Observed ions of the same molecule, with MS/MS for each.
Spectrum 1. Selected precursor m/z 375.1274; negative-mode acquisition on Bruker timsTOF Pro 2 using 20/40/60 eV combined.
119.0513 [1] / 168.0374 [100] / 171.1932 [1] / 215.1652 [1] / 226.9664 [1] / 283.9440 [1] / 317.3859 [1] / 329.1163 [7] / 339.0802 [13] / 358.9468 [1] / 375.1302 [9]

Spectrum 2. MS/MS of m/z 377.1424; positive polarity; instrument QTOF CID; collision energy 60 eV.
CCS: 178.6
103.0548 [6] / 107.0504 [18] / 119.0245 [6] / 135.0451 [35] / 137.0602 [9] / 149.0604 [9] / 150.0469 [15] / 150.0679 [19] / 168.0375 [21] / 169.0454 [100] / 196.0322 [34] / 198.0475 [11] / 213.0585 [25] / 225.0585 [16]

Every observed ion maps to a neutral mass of 376.1347 from 375.1274 as [M-H]-; 376.1351 from 377.1424 as [M+H]+.
1. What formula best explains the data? C18H18F2N4O3
2. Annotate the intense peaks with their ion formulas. from the [M-H]- precursor, 168.0374 C7H4F2N3-
3. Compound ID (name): 3-(difluoromethyl)-N-[2-(3,4-dimethoxyphenyl)ethyl]-[1,2,4]triazolo[4,3-a]pyridine-6-carboxamide
4. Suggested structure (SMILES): COc1ccc(CCNC(=O)c2ccc3nnc(C(F)F)n3c2)cc1OC
